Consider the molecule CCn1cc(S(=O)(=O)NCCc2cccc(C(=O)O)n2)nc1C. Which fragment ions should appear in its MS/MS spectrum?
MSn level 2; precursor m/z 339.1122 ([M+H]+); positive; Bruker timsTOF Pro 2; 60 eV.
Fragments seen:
77.040:0.11 [C6H5+]  78.035:0.17 [C5H4N+]
81.045:0.04 [C4H5N2+]  83.061:0.04 [C4H7N2+]
91.042:0.03 [C6H5N+]  92.050:0.05 [C6H6N+]
104.050:1.00 [C7H6N+]  106.066:0.30 [C7H8N+]
109.077:0.25 [C6H9N2+]  111.093:0.08 [C6H11N2+]
119.061:0.03 [C7H7N2+]  145.077:0.04
146.085:0.04  173.039:0.13
173.095:0.04  201.126:0.13
